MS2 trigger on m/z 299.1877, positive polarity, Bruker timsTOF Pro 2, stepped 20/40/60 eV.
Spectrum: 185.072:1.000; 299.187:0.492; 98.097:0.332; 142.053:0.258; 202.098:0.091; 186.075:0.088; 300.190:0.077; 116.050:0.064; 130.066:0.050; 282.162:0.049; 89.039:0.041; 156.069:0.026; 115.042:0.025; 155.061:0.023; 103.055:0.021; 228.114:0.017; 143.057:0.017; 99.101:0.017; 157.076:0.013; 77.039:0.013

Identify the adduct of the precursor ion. [M+H]+. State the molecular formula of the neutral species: C17H22N4O. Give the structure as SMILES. Cc1cc(C(=O)N2CCC(N)CC2C)nn1-c1ccccc1.
